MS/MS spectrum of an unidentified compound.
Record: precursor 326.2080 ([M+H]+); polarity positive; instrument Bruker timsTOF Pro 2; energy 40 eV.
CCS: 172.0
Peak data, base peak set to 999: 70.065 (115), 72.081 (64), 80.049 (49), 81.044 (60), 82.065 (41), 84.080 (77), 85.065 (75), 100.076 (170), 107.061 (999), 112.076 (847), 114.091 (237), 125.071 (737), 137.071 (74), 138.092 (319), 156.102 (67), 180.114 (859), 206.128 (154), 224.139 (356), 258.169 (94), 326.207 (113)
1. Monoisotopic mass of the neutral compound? 325.2002
2. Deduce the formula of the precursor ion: C16H28N3O4+
3. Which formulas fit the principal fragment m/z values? 224.139 C11H18N3O2+; 180.114 C9H14N3O+; 125.071 C6H9N2O+; 112.076 C6H10NO+; 107.061 C6H7N2+
4. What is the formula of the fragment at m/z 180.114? C9H14N3O+
5. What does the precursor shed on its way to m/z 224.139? C5H10O2
6. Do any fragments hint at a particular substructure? 100.076 = methylene-morpholinium
7. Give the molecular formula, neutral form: C16H27N3O4
8. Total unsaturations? 5
9. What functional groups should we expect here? alcohol; tertiary amine; morpholine; pyrazole
10. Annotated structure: OC(COCC1CCCO1)CN1CCOC(Cn2cccn2)C1
